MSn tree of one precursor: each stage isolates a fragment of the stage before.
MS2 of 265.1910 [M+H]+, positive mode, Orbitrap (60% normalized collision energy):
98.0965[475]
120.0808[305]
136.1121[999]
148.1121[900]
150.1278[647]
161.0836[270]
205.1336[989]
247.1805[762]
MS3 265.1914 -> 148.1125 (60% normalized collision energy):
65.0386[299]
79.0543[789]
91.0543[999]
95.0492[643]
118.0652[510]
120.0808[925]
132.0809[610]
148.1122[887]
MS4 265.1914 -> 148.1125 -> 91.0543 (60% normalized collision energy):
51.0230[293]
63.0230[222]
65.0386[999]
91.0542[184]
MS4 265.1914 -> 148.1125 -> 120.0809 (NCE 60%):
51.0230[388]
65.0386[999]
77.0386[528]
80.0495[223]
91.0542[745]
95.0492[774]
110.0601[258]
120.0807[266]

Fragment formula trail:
C15H25N2O2+ -(C5H11NO2)-> C10H14N+ -(C3H7N)-> C7H7+
C15H25N2O2+ -(C5H11NO2)-> C10H14N+ -(C2H4)-> C8H10N+
1. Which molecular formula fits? C15H24N2O2
2. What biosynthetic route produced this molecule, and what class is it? Alkaloids > Lysine alkaloids > Quinolizidine alkaloids
3. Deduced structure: C12C3CCC[N+]1([O-])CCCC2C1CCCC(=O)N1C3
4. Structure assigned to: Oxymatrine
5. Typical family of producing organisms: Fabaceae
